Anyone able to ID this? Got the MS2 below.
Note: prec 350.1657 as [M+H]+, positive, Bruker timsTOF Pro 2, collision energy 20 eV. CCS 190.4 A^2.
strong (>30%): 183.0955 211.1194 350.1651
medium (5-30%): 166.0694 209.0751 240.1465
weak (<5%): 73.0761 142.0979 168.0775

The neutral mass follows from [M+H]+ as 350.1657 - 1.0073 = 349.1584 Da.
Mass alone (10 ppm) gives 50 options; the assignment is C16H23N5O2S, error +3.4 ppm, RDBE 8.
Major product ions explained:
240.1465 C10H18N5O2+, loss of C6H6S
211.1194 C9H15N4O2+, loss of C7H9NS
209.0751 C10H13N2OS+, loss of C6H11N3O
183.0955 C9H15N2S+, loss of C7H9N3O2
168.0775 C7H10N3O2+, loss of C9H14N2S
166.0694 C9H12NS+, loss of C7H12N4O2
Solution: 3-[1-(2-methoxyethyl)-1H-pyrazol-4-yl]-1-(2-{4H,5H,6H,7H-thieno[3,2-c]pyridin-5-yl}ethyl)urea (C16H23N5O2S), SMILES s1ccc2c1CCN(CCNC(=O)Nc1cnn(CCOC)c1)C2.
Caveat: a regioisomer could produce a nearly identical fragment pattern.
